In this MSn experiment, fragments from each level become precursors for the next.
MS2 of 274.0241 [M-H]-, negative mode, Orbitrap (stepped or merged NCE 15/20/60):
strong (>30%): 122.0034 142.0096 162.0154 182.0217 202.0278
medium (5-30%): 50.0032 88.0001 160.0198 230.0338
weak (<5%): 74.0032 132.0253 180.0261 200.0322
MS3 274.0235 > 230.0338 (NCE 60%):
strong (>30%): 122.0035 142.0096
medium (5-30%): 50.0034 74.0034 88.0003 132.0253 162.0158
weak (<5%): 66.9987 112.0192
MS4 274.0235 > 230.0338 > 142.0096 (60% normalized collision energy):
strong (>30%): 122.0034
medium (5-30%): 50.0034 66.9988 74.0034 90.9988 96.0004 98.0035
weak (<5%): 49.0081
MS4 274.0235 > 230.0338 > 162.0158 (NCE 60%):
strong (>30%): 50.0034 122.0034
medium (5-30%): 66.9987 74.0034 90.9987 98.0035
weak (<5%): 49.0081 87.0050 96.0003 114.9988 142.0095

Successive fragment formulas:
C10H4F4N3O2- -(CO2)-> C9H4F4N3-
Which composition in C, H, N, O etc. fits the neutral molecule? C10H5F4N3O2
SMILES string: O=C(O)c1nnn(-c2cccc(F)c2)c1C(F)(F)F
